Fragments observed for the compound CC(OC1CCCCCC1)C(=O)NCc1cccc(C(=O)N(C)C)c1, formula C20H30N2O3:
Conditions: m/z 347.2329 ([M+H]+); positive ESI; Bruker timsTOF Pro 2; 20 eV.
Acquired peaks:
mz,intensity,formula
119.0502,37,C8H7O+
134.0619,38,C8H8NO+
162.0917,241,C10H12NO+
179.1185,253,C10H15N2O+
206.0805,300,C11H12NO3+
206.0897,60,
251.1391,999,C13H19N2O3+
CCS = 206.3
